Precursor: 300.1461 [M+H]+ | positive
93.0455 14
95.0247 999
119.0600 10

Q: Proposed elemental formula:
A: C15H17N5O2
Q: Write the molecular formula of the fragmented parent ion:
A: C15H18N5O2+
Q: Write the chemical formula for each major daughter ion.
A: 95.0247 C4H3N2O+
Q: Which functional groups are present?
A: amide; furan; pyrazole
Q: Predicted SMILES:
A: CC(C)n1cc(C(=O)Nc2cn(C)nc2-c2ccco2)cn1
Q: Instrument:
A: Bruker timsTOF Pro 2
Q: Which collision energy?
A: 60 eV
Q: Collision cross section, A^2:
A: 176.7
